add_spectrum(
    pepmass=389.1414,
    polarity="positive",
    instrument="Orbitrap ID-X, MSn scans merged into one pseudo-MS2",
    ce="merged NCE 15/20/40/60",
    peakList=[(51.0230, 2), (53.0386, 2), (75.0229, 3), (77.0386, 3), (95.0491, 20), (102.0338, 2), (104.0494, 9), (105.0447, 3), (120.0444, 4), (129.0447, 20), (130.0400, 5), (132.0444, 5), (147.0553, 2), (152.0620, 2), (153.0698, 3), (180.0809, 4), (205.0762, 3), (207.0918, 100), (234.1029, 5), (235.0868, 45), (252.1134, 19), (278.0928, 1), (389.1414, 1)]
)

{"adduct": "[M+H]+", "neutral_mass": "388.1336", "candidate_formulas": "C22H17FN4O2 (+1.5 ppm), C11H20ClF3N8O2 (-2.2 ppm), C12H23F2N4O6P (+4.6 ppm), C17H17F5N4O (+4.8 ppm), C15H29ClO7S (+4.8 ppm); 64 CHNOPSFCl formulas within 5 ppm", "formula": "C22H17FN4O2", "smiles": "O=C(Nc1ccccc1F)NC1N=C(c2ccccc2)c2ccccc2NC1=O"}
